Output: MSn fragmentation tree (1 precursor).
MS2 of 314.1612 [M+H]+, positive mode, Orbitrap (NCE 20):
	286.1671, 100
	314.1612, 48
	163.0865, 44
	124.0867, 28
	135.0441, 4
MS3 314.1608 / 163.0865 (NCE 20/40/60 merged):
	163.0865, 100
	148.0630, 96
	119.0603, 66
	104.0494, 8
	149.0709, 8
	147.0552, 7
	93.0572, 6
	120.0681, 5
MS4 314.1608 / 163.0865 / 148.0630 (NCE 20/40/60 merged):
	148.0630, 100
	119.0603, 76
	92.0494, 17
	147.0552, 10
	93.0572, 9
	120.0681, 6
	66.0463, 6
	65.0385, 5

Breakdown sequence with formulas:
C16H20N5O2+, minus C7H9N3O gives C9H11N2O+, minus CH3 gives C8H8N2O+
{"formula": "C16H19N5O2", "name": "4-(4,6-Dimethylpyrimidin-2-yl)-1-(2-methoxypyridin-4-yl)piperazin-2-one", "smiles": "COc1cc(N2CCN(c3nc(C)cc(C)n3)CC2=O)ccn1"}
